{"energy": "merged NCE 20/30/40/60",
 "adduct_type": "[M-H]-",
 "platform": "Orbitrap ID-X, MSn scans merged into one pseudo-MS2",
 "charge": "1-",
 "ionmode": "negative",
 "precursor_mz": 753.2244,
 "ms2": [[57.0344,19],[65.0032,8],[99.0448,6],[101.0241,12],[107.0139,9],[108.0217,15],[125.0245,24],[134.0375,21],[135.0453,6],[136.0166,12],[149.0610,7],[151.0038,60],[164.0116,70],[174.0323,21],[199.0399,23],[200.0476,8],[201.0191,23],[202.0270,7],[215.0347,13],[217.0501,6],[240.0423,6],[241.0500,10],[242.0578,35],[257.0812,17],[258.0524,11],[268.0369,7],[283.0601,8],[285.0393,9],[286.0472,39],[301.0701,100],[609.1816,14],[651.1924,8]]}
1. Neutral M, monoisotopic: 754.2320
2. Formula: C34H42O19
3. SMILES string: COc1cc(C2CC(=O)c3c(O)cc(OC4OC(COC(=O)CC(C)(O)CC(=O)O)C(O)C(O)C4OC4OC(C)C(O)C(O)C4O)cc3O2)ccc1O
